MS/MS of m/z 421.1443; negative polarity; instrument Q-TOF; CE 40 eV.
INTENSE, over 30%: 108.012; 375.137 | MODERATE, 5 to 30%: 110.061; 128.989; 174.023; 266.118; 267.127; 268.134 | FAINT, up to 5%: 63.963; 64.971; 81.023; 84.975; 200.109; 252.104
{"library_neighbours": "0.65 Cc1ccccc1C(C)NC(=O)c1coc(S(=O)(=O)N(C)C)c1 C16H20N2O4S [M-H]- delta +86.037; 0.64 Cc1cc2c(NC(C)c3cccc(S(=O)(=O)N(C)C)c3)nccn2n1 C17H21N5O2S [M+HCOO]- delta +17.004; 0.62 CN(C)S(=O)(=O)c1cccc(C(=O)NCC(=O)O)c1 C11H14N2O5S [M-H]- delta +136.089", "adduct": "[M+HCOO]-", "neutral_mass": "376.1457", "formula": "C19H24N2O4S", "fragments": "375.137 C19H23N2O4S-; 268.134 C17H18NO2-; 266.118 C17H16NO2-; 174.023 C6H8NO3S-; 128.989 C4H3NO2S-; 110.061 C6H8NO-; 108.012 C2H6NO2S-; 64.971 HO2S-", "neutral_losses": "CH2O2 (formic acid from the adduct) to 375.137", "smiles": "CC(NC(=O)c1coc(S(=O)(=O)N(C)C)c1)c1ccc2c(c1)CCCC2"}
